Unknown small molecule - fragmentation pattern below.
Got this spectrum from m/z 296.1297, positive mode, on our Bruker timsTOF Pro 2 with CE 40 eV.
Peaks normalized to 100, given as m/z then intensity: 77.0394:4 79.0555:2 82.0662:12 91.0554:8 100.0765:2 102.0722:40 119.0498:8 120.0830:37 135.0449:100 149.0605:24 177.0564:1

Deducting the [M+H]+ adduct from the precursor gives 296.1297 - 1.0073 = 295.1224 Da.
Q: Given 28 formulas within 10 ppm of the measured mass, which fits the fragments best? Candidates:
C8H18FN7O2S -0.8 ppm, 100%
C15H18FNO4 +1.5 ppm, 100%
C12H19F2NO5 -2.4 ppm, 100%
C8H15F2N7O3 +6.7 ppm, 100%
Coverage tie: C15H18FNO4 and C12H19F2NO5. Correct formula C15H18FNO4, mass error +1.5 ppm, RDBE 7.
With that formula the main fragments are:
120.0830 C5H11FNO+, loss of C10H8O3
102.0722 C5H9FN+, loss of C10H10O4
91.0554 C4H8FO+, loss of C11H11NO3
82.0662 C5H8N+, loss of C10H11FO4
Assign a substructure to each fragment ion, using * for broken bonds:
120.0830 *N1CC(F)CC1CO
102.0722 *CC1CC(F)CN1*
91.0554 *C(F)CC(*)CO
Taken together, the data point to O=C(CCc1cccc2c1OCO2)N1CC(F)CC1CO (C15H18FNO4).
